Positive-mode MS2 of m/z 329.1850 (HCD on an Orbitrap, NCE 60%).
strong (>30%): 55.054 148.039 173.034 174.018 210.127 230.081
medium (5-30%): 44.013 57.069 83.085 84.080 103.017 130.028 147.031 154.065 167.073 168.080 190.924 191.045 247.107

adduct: [M+H]+
fragments: 230.081 C13H12NO3+, 148.039 C8H6NO2+, 55.054 C4H7+
diagnostic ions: 57.069 = butyl cation
formula: C19H24N2O3
rdbe: 9
smiles: CC(C)CN1C(=O)c2ccc(C(=O)NC3CCCCC3)cc2C1=O
name: N-Cyclohexyl-2-isobutyl-1,3-dioxo-5-isoindolinecarboxamide
